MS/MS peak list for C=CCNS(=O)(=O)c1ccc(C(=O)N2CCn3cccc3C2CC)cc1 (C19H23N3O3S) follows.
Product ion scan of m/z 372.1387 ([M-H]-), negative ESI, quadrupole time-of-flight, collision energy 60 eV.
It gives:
195.0355 (100.0%)
139.9934 (60.8%)
131.0732 (58.5%)
104.0502 (12.9%)
120.0119 (10.8%)
92.0259 (10.5%)
92.0505 (10.3%)
130.0687 (7.7%)
Collision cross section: 196.2
